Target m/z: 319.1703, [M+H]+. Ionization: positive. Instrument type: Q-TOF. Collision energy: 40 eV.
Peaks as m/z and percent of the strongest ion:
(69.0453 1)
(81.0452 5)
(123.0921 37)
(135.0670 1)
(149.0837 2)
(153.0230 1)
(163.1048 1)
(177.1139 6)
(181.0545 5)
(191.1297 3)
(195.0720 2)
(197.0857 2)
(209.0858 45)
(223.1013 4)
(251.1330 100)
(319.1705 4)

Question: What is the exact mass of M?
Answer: 318.1627
Question: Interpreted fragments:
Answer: 251.1330 C12H19N4S+, 209.0858 C9H13N4S+, 177.1139 C9H13N4+, 123.0921 C7H11N2+, 81.0452 C4H5N2+
Question: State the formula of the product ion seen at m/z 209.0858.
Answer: C9H13N4S+
Question: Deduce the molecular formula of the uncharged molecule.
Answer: C15H22N6S
Question: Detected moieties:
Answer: aniline nitrogen, thioether, pyrazole, pyrimidine
Question: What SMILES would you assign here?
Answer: CC(CNc1cc(N2CCSCC2)ncn1)Cn1cccn1
